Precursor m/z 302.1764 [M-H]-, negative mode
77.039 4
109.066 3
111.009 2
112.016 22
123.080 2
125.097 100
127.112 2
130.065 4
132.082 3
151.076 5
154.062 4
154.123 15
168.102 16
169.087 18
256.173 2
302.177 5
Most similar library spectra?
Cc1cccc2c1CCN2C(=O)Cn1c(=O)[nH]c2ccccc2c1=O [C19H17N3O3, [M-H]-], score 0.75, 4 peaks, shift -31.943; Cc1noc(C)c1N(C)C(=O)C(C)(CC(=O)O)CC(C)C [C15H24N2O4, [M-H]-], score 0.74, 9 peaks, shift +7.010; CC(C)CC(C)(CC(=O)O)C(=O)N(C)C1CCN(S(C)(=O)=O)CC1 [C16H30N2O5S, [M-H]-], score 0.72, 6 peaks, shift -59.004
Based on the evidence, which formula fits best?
C18H25NO3
Ion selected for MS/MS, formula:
C18H24NO3-
Which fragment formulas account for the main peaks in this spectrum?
169.087 C9H13O3-, 168.102 C9H14NO2-, 154.123 C9H16NO-, 154.062 C8H10O3-, 151.076 C9H11O2-, 125.097 C8H13O-, 112.016 C5H4O3-, 77.039 C6H5-
Compute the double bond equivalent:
7
Write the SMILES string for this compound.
CC(C)CC(C)(CC(=O)O)C(=O)N1CCC1c1ccccc1
Structure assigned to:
3,5-dimethyl-3-(2-phenylazetidine-1-carbonyl)hexanoic acid
Instrument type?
Bruker timsTOF Pro 2
Which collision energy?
40 eV
Collision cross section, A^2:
176.1
